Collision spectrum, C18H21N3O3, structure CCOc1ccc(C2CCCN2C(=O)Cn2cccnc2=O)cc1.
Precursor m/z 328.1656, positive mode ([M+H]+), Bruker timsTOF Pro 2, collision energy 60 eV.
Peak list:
large (over 30%):
107.049 [C7H7O+]	109.040 [C5H5N2O+]	82.029 [C4H4NO+]
medium (5 to 30%):
91.054 [C7H7+]	77.039 [C6H5+]	162.092 [C10H12NO+]	132.057 [C7H6N3+]	69.009
